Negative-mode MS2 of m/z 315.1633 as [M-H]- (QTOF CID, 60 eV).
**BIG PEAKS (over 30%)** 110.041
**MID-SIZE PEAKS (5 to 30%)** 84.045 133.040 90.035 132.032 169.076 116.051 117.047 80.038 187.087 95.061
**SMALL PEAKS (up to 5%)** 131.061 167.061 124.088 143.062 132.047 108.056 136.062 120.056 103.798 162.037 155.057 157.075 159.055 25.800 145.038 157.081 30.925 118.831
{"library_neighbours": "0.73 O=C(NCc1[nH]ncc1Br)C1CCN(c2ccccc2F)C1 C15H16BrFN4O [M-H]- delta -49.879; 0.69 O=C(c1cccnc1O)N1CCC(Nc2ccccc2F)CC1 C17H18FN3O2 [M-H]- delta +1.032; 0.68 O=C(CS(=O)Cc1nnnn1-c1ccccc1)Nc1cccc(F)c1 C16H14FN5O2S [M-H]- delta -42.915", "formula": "C17H21FN4O", "precursor_ion": "C17H20FN4O-", "smiles": "CCc1cc(CNC(=O)C2CCN(c3ccccc3F)C2)[nH]n1"}
